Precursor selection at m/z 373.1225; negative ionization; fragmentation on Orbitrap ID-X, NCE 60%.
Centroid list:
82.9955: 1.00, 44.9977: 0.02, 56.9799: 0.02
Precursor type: [M+HCOO]-. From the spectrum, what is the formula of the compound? C18H20N2O2S. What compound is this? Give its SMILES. CC1CCN(C(=O)c2cccc(NC(=O)c3cccs3)c2)CC1.
